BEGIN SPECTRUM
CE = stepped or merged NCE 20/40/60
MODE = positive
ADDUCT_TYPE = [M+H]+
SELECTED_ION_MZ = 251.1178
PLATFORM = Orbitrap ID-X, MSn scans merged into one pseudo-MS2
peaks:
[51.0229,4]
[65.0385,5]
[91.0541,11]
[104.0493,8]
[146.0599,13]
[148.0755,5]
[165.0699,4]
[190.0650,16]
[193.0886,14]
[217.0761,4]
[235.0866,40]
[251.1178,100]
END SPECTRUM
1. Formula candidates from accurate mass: C8H15F5N2O (+0.3 ppm), C16H14N2O (-0.4 ppm), C11H14F4N2 (+4.8 ppm), C13H15FN2O2 (-4.9 ppm); 7 CHNOPSFCl formulas within 5 ppm
2. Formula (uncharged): C16H14N2O
3. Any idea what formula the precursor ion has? C16H15N2O+
4. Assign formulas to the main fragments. 235.0866 C15H11N2O+, 217.0761 C15H9N2+, 91.0541 C7H7+
5. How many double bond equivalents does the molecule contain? 11
6. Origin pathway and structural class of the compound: Alkaloids; Anthranilic acid alkaloids
7. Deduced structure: c1ccccc1Cc1nc(=O)c2ccccc2n1C
8. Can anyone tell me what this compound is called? Arborine
9. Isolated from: Glycosmis pentaphylla, Glycosmis angustifolia
